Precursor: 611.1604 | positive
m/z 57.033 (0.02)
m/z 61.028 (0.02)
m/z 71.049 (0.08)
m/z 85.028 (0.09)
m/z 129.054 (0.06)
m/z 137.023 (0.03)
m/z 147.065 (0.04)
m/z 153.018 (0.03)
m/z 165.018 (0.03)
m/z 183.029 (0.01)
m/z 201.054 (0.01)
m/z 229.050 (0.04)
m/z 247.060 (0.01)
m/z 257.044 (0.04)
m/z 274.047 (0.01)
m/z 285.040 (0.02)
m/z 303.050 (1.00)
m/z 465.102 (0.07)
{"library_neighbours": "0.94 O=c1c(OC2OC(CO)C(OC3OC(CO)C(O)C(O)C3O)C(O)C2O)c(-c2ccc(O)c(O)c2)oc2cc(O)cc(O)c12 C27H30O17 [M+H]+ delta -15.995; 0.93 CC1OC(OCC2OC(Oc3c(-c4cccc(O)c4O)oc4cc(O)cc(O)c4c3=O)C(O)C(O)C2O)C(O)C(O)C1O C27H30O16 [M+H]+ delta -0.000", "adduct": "[M+H]+", "candidate_formulas": "C27H30O16 (-0.4 ppm), C24H31Cl2F3N6O3S (+3.9 ppm), C33H27N2O8P (+4.3 ppm); 503 CHNOPSFCl formulas within 5 ppm", "formula": "C27H30O16", "fragments": "465.102 C21H21O12+; 303.050 C15H11O7+; 257.044 C14H9O5+; 147.065 C6H11O4+; 129.054 C6H9O3+; 85.028 C4H5O2+; 71.049 C4H7O+", "class": "Flavonoid glycosides", "smiles": "O(c1c(-c2ccc(O)c(O)c2)oc2cc(O)cc(O)c2c1=O)C1OC(COC2OC(C)C(O)C(O)C2O)C(O)C(O)C1O", "reported_from": "Hypericum perforatum, Styphnolobium japonicum, Vitis vinifera, among others", "instrument": "Orbitrap ID-X", "collision_energy": "merged NCE 15/20/60"}
